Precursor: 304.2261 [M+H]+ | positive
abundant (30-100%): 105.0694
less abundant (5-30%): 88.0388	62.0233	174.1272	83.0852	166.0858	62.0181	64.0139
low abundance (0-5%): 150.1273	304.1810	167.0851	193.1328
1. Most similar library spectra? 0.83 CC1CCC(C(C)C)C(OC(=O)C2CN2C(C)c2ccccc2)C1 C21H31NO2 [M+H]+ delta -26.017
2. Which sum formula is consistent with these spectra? C19H29NO2
3. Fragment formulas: 105.0694 C8H9+; 88.0388 C3H6NO2+; 62.0233 CH4NO2+
4. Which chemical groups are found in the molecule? carbamate, benzene ring
5. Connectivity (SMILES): CC1CCC(C(C)C)C(OC(=O)NC(C)c2ccccc2)C1
6. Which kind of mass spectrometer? Orbitrap ID-X
7. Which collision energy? 30% (normalized)
